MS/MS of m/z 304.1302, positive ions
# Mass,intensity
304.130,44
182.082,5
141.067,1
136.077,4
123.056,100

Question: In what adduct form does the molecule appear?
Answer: [M+H]+
Question: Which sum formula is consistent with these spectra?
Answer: C15H17N3O4
Question: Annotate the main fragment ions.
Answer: 182.082 C9H12NO3+; 136.077 C8H10NO+; 123.056 C6H7N2O+
Question: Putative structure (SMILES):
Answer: CCc1cc(C(=O)N(C)c2ccc(OCC(=O)O)cc2)n[nH]1
Question: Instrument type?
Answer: Bruker timsTOF Pro 2
Question: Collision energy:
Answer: 20 eV
